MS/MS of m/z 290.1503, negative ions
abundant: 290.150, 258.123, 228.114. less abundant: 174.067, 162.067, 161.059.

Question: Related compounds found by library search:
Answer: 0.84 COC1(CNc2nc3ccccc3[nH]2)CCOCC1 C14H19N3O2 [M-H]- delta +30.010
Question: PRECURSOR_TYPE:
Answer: [M-H]-
Question: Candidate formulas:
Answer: C10H22ClN7O (+0.5 ppm), C15H21N3O3 (-2.5 ppm), C8H18FN9O2 (+2.8 ppm), C15H24ClF2N (+3.6 ppm); 8 CHNOPSFCl formulas within 5 ppm
Question: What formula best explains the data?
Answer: C15H21N3O3
Question: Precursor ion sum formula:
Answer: C15H20N3O3-
Question: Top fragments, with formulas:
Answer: 258.123 C14H16N3O2-, 228.114 C13H14N3O-, 174.067 C9H8N3O-, 162.067 C8H8N3O-, 161.059 C8H7N3O-
Question: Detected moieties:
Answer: methoxy; pyridine
Question: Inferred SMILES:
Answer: COC1(CNc2cc(C)nc3onc(C)c23)CCOCC1
Question: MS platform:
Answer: Orbitrap ID-X
Question: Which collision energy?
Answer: merged NCE 20/30/60
